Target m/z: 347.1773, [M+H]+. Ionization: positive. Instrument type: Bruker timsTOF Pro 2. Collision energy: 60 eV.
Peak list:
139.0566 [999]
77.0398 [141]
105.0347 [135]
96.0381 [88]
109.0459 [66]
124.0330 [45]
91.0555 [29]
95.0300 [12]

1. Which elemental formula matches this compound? C19H23FN2O3
2. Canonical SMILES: c1(OC)ccc(CN2CCC(NC(=O)c3occc3C)CC2)cc1F
